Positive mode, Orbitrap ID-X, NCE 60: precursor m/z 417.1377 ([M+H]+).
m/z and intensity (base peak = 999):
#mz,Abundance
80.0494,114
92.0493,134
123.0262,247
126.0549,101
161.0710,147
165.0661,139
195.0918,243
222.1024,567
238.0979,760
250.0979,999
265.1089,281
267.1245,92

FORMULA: C23H20N4O2S
SMILES: O=C(CSc1ccccc1)N1CCc2nc3cc(-c4ccccc4)[nH]n3c(=O)c2C1
